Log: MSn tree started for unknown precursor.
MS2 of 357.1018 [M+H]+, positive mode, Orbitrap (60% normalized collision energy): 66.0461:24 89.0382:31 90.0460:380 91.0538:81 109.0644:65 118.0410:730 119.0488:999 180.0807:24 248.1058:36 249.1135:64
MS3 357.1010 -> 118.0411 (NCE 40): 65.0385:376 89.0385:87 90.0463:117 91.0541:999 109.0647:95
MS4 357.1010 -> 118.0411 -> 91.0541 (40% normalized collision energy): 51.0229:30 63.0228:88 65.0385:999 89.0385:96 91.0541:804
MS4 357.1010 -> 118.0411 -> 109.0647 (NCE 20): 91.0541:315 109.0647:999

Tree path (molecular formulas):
C17H17N4O3S+ -(C9H11N4O2S)-> C8H6O+
{"formula": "C17H16N4O3S", "smiles": "CS(=O)(=O)Cc1ccc(C(=O)Nc2cccc(-c3ncn[nH]3)c2)cc1"}
